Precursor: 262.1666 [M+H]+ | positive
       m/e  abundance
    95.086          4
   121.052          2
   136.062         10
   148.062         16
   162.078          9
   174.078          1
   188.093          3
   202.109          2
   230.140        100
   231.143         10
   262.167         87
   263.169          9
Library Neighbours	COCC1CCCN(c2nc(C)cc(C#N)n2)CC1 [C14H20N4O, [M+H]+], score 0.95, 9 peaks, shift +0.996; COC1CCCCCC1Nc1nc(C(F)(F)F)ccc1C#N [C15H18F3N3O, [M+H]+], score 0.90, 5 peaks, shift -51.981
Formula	C13H19N5O
Fragments	230.140 C12H16N5+, 162.078 C7H8N5+, 148.062 C6H6N5+, 136.062 C5H6N5+, 95.086 C7H11+
Neutral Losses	CH4O (methanol) to 230.140
Groups	methoxy
Smiles	COCC1CCCN(c2nccn3cnnc23)CC1
Name	4-(methoxymethyl)-1-{[1,2,4]triazolo[4,3-a]pyrazin-8-yl}azepane
Instrument	Bruker timsTOF Pro 2
Collision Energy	20 eV
Ccs	158.8
